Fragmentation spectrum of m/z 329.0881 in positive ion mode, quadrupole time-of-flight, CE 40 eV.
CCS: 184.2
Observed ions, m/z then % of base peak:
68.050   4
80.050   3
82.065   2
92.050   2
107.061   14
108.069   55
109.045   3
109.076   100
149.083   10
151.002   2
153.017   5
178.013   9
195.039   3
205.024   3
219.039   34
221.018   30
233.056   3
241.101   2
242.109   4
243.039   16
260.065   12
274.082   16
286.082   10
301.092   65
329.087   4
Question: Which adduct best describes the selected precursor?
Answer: [M+H]+
Question: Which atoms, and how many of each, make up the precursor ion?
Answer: C16H14FN4OS+
Question: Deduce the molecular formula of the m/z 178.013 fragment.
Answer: C9H5FNS+
Question: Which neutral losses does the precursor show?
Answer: CO (carbon monoxide) to 301.092
Question: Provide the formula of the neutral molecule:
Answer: C16H13FN4OS
Question: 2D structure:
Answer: c1(F)cccc(-c2csc(NC(=O)c3cc(C)nc(C)n3)n2)c1
Question: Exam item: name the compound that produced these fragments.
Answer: N-[4-(3-fluorophenyl)-1,3-thiazol-2-yl]-2,6-dimethylpyrimidine-4-carboxamide
